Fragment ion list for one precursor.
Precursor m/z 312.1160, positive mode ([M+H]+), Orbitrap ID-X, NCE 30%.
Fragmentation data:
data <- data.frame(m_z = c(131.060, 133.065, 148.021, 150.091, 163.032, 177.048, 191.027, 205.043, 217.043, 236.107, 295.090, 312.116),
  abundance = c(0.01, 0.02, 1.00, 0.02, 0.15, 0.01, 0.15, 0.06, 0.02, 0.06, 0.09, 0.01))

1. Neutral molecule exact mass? 311.1092
2. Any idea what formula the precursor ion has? C17H18N3OS+
3. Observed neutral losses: H3N (ammonia) to 295.090
4. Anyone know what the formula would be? C17H17N3OS
5. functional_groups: methoxy, benzene ring
6. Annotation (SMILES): COc1cccc(C2=NN(C(N)=S)C(c3ccccc3)C2)c1
